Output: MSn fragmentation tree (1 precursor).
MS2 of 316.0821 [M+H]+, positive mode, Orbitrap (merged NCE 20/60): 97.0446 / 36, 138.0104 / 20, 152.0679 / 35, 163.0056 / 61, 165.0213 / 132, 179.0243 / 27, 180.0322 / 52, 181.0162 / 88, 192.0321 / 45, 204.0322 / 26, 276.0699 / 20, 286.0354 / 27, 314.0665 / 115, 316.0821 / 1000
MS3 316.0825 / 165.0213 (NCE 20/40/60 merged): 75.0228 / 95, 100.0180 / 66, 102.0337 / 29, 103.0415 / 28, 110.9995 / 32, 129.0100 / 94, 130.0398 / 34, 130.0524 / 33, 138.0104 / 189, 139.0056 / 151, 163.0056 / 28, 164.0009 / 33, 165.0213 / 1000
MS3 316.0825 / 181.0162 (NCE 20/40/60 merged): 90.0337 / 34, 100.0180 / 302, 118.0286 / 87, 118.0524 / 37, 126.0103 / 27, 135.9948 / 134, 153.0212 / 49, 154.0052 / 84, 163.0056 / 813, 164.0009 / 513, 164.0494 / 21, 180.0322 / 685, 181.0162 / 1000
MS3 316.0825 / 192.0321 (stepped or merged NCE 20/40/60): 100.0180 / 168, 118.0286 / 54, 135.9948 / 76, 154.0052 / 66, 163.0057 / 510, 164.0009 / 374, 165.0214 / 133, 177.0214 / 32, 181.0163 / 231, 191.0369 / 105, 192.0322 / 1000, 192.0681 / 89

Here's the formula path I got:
C14H14ClF3N3+, minus C6H8F3N gives C8H6ClN2+
C14H14ClF3N3+, minus C5H7F3 gives C9H7ClN3+
{"formula": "C14H13ClF3N3", "smiles": "FC(F)(F)C1CCN(c2cnc3cc(Cl)ccc3n2)CC1"}
